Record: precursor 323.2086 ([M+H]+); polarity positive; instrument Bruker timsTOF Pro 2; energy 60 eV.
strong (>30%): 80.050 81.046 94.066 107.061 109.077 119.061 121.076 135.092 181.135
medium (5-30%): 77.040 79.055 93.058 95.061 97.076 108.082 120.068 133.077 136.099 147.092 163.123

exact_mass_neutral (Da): 322.2005
Which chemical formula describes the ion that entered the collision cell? C16H27N4O3+
Annotate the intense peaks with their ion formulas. 121.076 C7H9N2+; 109.077 C6H9N2+; 81.046 C4H5N2+
Can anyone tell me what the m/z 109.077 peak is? C6H9N2+
The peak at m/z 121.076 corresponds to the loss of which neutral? C9H18N2O3
Elemental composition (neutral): C16H26N4O3
Total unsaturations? 6
Please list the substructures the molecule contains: urea, pyrazole
What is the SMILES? O=C(NCC1CCCOC1c1ccnn1CC)NC1CCOC1
